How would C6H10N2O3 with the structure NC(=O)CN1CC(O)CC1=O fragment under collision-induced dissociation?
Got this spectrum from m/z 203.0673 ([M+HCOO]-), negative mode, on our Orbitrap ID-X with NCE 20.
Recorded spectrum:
#1 44.9977, 100
#2 139.0506, 6
#3 157.0607, 4
